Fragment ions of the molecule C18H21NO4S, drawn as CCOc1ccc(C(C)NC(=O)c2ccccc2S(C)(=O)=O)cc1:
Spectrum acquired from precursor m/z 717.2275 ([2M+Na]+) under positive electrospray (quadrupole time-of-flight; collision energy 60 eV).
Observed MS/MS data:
{"peakList": [[121.0656, 6.3, "C8H9O+"], [134.0588, 2.7], [134.0623, 2.7], [149.0963, 29.5, "C10H13O+"], [183.0104, 2.1, "C8H7O3S+"], [202.0860, 12.0], [222.0201, 41.2, "C8H9NNaO3S+"], [370.1091, 100.0, "C18H21NNaO4S+"]]}
